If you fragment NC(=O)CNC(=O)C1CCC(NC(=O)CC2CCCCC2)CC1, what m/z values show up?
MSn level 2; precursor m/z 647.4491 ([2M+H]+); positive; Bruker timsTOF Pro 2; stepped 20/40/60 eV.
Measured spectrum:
# Abundant
324.2281 [C17H30N3O3+]
# Less abundant
307.2006 [C17H27N2O3+] 126.0917 [C7H12NO+]
# Low abundance
250.1794 [C15H24NO2+]
CCS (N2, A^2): 267.2
